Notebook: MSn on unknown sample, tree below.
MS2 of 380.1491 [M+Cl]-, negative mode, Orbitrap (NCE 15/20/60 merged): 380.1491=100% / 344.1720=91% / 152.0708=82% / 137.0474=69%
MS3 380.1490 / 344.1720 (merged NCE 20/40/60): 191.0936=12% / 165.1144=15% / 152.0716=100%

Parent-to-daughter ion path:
C17H23ClN5O3-, minus ClH gives C17H22N5O3-
FORMULA	C17H23N5O3
SMILES	C(=O)(Nc1cc(OC)cc(OC)c1)Nc1c(C)nc(N(C)C)nc1C
